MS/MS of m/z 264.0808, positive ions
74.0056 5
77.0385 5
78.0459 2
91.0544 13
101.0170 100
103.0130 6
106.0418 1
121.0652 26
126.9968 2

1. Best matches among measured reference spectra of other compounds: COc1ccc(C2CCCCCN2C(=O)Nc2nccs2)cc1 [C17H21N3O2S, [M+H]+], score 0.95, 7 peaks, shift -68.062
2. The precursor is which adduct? [M+H]+
3. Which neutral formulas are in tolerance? C12H13N3O2S (+2.6 ppm), C11H15ClFNO3 (+4.1 ppm), C11H18ClNO2S (-4.4 ppm), C8H13N3O7 (-6.9 ppm), C5H16ClFN5O2P (+8.0 ppm); 30 CHNOPSFCl formulas within 10 ppm
4. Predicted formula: C12H13N3O2S
5. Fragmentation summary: 121.0652 C8H9O+; 101.0170 C3H5N2S+; 91.0544 C7H7+
6. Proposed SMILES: COc1cccc(CNC(=O)Nc2nccs2)c1
7. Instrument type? Bruker timsTOF Pro 2
8. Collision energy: 40 eV
9. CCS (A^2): 155.4
